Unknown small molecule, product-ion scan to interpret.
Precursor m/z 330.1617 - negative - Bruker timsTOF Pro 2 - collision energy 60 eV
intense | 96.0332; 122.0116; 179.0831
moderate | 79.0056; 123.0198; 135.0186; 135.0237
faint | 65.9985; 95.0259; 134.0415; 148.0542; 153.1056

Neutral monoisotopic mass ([M-H]-): 330.1617 + 1.0073 = 331.1690 Da
Mass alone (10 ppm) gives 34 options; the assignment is C18H22FN3O2, error -1.9 ppm, RDBE 9.
Interpreting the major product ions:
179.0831 C9H11N2O2-, loss of C9H10FN
135.0186 C6H3N2O2-, loss of C12H18FN
123.0198 C5H3N2O2-, loss of C13H18FN
122.0116 C5H2N2O2-, loss of C13H19FN
96.0332 C4H4N2O-, loss of C14H17FNO
79.0056 C4HNO-, loss of C14H20FN2O
65.9985 C3NO-, loss of C15H21FN2O
Explained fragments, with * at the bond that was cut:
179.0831 *C(=O)Cc1cc(=O)n(CC(C)C)[nH]1
135.0186 *Cn1[nH]c(CC(*)=O)cc1=O
123.0198 *C(=O)Cc1cc(=O)n(*)[nH]1
122.0116 *C(=O)Cc1cc(=O)n(*)[nH]1
Structure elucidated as CC(C)Cn1[nH]c(CC(=O)N2CCc3ccc(F)cc3C2)cc1=O; its formula is C18H22FN3O2.
